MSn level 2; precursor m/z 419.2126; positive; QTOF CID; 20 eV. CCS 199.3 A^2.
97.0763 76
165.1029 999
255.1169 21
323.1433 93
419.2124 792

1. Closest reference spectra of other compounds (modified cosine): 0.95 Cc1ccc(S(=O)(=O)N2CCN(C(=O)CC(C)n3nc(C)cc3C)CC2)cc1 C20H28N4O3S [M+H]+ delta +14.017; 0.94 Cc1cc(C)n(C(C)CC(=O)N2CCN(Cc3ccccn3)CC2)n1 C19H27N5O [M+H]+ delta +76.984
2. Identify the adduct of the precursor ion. [M+H]+
3. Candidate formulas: C14H36ClN6O2PS (+1.6 ppm), C13H35ClN8OS2 (-2.5 ppm), C22H36Cl2O3 (+2.8 ppm), C21H30N4O3S (+3.5 ppm); 117 CHNOPSFCl formulas within 10 ppm
4. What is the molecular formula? C21H30N4O3S
5. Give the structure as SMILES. C1CN(S(=O)(=O)c2ccc(C)c(C)c2)CCN1C(=O)CC(C)n1nc(C)cc1C
